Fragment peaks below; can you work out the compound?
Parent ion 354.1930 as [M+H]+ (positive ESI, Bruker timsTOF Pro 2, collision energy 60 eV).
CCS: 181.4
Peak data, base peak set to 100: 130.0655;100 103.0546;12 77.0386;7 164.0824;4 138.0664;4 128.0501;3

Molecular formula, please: C19H23N5O2. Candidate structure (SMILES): Cn1ccnc(NCC2CN(Cc3cccc4cc[nH]c34)CCO2)c1=O.
